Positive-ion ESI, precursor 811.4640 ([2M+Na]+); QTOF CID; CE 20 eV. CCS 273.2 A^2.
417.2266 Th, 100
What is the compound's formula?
C23H30N4O2
Which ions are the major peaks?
417.2266 C23H30N4NaO2+
Calculate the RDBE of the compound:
11
